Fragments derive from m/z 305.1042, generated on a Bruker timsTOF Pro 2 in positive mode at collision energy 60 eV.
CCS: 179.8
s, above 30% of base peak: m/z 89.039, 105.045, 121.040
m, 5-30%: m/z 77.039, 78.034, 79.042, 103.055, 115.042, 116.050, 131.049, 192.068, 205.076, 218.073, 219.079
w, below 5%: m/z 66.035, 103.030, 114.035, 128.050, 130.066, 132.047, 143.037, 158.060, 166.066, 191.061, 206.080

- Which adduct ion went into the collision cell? [M+H]+
- Which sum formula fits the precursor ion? C17H13N4O2+
- Which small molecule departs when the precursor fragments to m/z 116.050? C9H7N3O2
- Fingerprint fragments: 77.039 = phenyl
- Composition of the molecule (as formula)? C17H12N4O2
- Elucidated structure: c1ccncc1-c1noc(-c2cc3ccccc3c(=O)n2C)n1
